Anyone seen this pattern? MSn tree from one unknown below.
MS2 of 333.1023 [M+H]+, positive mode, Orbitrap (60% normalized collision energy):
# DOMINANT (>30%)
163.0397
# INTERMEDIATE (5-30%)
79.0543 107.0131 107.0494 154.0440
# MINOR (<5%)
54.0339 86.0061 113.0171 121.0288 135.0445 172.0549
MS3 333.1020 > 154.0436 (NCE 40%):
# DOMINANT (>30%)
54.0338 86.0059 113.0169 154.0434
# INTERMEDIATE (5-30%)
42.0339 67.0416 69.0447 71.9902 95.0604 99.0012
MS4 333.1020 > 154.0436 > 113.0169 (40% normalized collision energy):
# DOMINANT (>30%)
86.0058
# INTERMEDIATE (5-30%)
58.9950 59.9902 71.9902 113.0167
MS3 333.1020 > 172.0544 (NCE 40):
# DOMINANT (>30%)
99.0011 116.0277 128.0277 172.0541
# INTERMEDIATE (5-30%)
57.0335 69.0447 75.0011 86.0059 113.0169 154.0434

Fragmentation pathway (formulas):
C15H17N4O3S+ -(C9H9NO3)-> C6H8N3S+ -(C2H3N)-> C4H5N2S+
{"formula": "C15H16N4O3S", "smiles": "Cc1nnc(N2CC(NC(=O)c3cccc4c3OCCO4)C2)s1"}
